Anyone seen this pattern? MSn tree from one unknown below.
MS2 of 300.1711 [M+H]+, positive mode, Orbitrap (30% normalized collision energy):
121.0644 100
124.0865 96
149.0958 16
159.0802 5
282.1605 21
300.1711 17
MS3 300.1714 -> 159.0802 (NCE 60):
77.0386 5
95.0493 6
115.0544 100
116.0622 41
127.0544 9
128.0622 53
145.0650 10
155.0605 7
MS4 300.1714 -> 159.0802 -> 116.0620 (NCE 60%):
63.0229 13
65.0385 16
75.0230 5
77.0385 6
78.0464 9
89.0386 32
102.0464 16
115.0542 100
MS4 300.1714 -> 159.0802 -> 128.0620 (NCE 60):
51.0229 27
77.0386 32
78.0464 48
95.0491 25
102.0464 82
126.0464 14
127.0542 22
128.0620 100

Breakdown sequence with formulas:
C17H22N3O2+ -(C6H11N3O)-> C11H11O+ -(C2H3O)-> C9H8+
C17H22N3O2+ -(C6H11N3O)-> C11H11O+ -(CH3O)-> C10H8+
Give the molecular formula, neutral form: C17H21N3O2. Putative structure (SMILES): C(c1ccc(OC)cc1)C(C)C(=O)Nc1cc(C2CC2)[nH]n1.
